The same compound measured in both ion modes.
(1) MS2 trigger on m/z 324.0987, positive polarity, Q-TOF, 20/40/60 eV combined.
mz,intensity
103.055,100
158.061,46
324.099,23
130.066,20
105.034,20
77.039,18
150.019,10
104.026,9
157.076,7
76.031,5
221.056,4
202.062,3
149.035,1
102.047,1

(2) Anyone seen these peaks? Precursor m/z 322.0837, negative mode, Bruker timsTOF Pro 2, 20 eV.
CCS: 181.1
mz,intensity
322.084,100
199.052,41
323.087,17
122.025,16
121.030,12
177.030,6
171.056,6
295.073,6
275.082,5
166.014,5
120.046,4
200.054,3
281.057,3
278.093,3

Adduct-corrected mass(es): 323.0914 from 324.0987 as [M+H]+, 323.0910 from 322.0837 as [M-H]-.
Neutral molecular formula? C17H13N3O4
Give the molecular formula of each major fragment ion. from the [M+H]+ precursor, 158.061 C10H8NO+; 150.019 C7H4NO3+; 130.066 C9H8N+; 105.034 C7H5O+; 77.039 C6H5+
Annotated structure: O=C(NCc1coc(-c2ccccc2)n1)c1cccc([N+](=O)[O-])c1
